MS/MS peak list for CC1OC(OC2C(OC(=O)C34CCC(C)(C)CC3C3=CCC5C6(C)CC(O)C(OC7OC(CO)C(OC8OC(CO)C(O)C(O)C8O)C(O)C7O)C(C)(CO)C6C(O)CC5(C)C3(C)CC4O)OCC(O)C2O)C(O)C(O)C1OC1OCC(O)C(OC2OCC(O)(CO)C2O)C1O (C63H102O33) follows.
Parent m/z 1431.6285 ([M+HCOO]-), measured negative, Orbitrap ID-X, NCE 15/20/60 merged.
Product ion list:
Peak m/z|rel_int|annotation
71.0134|100|C3H3O2-
85.0291|75|C4H5O2-
113.0243|59|C5H5O3-
101.0243|51|C4H5O3-
